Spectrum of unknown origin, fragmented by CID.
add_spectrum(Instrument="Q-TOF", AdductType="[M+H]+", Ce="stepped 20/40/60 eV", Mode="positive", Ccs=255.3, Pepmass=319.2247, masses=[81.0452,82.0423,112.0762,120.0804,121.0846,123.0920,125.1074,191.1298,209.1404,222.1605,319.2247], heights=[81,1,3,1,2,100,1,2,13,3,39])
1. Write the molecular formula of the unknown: C16H26N6O
2. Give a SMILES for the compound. CC(C)n1cncc1CN1CCCC(O)(Cc2nncn2C)C1
